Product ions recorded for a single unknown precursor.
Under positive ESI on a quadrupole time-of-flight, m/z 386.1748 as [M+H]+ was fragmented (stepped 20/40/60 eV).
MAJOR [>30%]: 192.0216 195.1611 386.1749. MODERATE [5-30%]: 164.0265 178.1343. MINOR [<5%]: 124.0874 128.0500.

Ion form [M+H]+; neutral M computed as 386.1748 - 1.0073 = 385.1675.
Of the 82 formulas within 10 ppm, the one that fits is C20H24ClN5O (+1.5 ppm, RDBE 11).
Key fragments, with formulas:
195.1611 C10H19N4+, loss of C10H6ClNO
192.0216 C10H7ClNO+, loss of C10H18N4
178.1343 C10H16N3+, loss of C10H9ClN2O
164.0265 C9H7ClN+, loss of C11H18N4O
128.0500 C9H6N+, loss of C11H19ClN4O
This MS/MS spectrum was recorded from Cc1cc(N2CCCC(NC(=O)c3c(C)[nH]c4ccc(Cl)cc34)C2)n(C)n1, which has the formula C20H24ClN5O.
Any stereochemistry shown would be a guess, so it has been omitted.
